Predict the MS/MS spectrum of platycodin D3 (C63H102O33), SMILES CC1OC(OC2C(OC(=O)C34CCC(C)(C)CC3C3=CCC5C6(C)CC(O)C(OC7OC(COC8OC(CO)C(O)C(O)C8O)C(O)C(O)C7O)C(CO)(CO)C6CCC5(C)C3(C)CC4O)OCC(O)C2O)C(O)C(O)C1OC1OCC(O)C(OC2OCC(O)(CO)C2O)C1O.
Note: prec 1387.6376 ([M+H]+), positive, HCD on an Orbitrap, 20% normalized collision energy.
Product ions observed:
• 521.3469 / 100
• 503.3368 / 88
• 485.3256 / 92
• 295.1000 / 23
• 279.1075 / 29 C11H19O8+
